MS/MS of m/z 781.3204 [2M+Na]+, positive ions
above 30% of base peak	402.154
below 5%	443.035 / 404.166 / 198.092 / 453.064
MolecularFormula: C20H21N5O3. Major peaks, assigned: 402.154 C20H21N5NaO3+. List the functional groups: amide, benzene ring, pyrazole. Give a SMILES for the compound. Cc1ccc(-n2nccc2NC(=O)c2ccc(OCC3CCCO3)cc2)nn1. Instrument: Bruker timsTOF Pro 2. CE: 20/40/60 eV combined. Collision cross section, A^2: 272.9.
